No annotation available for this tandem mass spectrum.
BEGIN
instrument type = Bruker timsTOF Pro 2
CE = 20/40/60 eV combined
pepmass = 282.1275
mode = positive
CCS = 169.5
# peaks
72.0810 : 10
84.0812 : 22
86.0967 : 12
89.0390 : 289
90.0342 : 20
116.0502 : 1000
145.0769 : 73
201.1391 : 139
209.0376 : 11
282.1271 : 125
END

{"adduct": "[M+H]+", "formula": "C13H19N3O2S", "smiles": "CCCC(N)CNS(=O)(=O)Cc1cccc(C#N)c1"}
